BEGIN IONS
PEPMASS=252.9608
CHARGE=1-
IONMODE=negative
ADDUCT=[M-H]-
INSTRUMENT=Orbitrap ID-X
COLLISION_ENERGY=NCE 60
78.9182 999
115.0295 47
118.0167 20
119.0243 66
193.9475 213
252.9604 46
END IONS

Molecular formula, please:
C9H7BrN2O2
Q: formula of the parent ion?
C9H6BrN2O2-
Give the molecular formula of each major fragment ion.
193.9475 C7H3BrN2-; 115.0295 C7H3N2-; 78.9182 Br-
Are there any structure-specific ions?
78.9182 = bromide
What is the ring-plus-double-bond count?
7
SMILES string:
c1n[nH]c2cc(C(=O)OC)cc(Br)c12
